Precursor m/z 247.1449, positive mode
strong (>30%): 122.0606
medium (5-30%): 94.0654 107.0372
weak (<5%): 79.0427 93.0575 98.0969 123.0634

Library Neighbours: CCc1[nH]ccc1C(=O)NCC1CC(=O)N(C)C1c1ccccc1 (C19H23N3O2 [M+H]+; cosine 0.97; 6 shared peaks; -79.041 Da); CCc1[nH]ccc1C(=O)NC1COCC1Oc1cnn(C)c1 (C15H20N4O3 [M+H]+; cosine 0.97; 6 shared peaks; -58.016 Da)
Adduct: [M+H-NH3]+
Formula: C14H21N3O2
Fragments: 122.0606 C7H8NO+; 107.0372 C6H5NO+; 94.0654 C6H8N+
Smiles: CCc1[nH]ccc1C(=O)NC1(C(N)=O)CCCCC1
Instrument: Bruker timsTOF Pro 2
Collision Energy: 40 eV
Ccs: 159.8
